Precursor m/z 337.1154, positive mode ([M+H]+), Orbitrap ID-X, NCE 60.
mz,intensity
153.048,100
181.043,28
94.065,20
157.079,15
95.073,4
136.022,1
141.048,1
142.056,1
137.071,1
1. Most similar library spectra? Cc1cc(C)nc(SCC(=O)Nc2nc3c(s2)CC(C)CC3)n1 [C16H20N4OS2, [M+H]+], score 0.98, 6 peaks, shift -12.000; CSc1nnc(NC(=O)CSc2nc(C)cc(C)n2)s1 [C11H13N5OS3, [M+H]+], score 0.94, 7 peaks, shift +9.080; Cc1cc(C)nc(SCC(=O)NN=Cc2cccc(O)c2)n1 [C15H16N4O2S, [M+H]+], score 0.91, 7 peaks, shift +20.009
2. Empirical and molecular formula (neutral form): C15H20N4OS2
3. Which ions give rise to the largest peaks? 181.043 C8H9N2OS+, 157.079 C7H13N2S+, 153.048 C7H9N2S+
4. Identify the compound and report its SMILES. Cc1cc(C)nc(SCC(=O)Nc2nc(C(C)(C)C)cs2)n1
